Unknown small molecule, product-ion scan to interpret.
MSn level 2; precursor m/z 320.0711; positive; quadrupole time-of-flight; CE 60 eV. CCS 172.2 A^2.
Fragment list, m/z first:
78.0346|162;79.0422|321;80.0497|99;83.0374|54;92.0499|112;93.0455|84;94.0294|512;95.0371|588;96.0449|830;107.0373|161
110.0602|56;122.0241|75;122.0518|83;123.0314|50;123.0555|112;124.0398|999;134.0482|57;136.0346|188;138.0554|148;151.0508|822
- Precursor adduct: [M+H]+
- State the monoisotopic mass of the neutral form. 319.0627
- From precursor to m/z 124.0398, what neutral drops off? C8H8N2O2S
- Give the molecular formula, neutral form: C14H13N3O4S
- Report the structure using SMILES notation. COc1ccnc(Cn2nc(-c3cccs3)oc2=O)c1OC
- Give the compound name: 3-[(3,4-dimethoxypyridin-2-yl)methyl]-5-(thiophen-2-yl)-2,3-dihydro-1,3,4-oxadiazol-2-one
